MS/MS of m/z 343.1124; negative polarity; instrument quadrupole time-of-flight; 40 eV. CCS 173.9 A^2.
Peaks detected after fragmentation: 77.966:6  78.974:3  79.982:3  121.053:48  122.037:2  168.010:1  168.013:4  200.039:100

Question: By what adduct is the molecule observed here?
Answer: [M-H]-
Question: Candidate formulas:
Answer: C18H20N2O3S (+0.6 ppm), C26H16O (-1.3 ppm), C17H22ClFO4 (+1.8 ppm), C13H15F3N6O2 (-3.4 ppm), C15H18F6O2 (-4.1 ppm); 79 CHNOPSFCl formulas within 10 ppm
Question: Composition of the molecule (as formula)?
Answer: C18H20N2O3S
Question: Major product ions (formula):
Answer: 200.039 C8H10NO3S-, 168.013 C7H6NO2S-, 79.982 H2NO2S-, 78.974 HNO2S-, 77.966 NO2S-
Question: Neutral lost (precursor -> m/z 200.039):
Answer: C10H9N
Question: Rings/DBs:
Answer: 10
Question: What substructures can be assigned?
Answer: methoxy, sulfonamide, benzene ring, indole
Question: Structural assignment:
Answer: COc1ccc(C)cc1S(=O)(=O)NCCc1c[nH]c2ccccc12
